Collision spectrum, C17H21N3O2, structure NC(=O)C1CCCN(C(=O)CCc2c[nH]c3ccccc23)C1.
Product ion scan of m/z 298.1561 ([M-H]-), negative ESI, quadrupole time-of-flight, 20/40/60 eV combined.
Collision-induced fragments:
>30%: [298.1567, 169.0983, 127.0879]
5-30%: [116.0506]
CCS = 163.6
